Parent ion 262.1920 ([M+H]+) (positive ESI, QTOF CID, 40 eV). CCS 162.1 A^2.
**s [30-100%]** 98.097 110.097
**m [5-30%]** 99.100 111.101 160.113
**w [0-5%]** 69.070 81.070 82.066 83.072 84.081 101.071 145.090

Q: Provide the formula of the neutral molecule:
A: C15H23N3O
Q: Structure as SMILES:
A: Cc1ccccc1NC1CCN(C(C)C(N)=O)CC1
